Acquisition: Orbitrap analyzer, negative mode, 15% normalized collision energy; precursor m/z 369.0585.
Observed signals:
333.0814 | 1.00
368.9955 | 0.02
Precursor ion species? [M+Cl]-. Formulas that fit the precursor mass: C12H13F3N4O4 (+0.6 ppm), C18H14N4OS (+0.8 ppm), C12H21F3O3S2 (+2.0 ppm), C16H21Cl2FO2 (-3.5 ppm), C10H18F3N2O5P (-4.3 ppm); 45 CHNOPSFCl formulas within 5 ppm. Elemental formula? C18H14N4OS. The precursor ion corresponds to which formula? C18H14ClN4OS-. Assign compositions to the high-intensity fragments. 333.0814 C18H13N4OS-. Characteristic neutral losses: ClH (hydrogen chloride) to 333.0814. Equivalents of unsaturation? 14. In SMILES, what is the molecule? Cn1nccc1C(=O)Nc1ccc(-c2nc3ccccc3s2)cc1.
